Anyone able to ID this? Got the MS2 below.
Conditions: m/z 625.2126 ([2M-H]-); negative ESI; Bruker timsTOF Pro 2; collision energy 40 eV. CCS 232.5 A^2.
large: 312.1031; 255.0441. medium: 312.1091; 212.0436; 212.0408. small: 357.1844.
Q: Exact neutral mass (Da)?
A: 313.1096
Q: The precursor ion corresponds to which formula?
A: C26H37N6O8S2-
Q: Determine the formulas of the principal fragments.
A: 255.0441 C10H11N2O4S-
Q: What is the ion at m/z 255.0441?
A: C10H11N2O4S-
Q: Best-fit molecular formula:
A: C13H19N3O4S
Q: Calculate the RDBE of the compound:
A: 6
Q: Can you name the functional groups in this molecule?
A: methoxy, sulfonamide, urea, benzene ring
Q: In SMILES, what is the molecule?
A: C=CCNC(=O)NCCc1ccc(OC)c(S(N)(=O)=O)c1
Q: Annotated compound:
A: 1-[2-(4-methoxy-3-sulfamoylphenyl)ethyl]-3-(prop-2-en-1-yl)urea
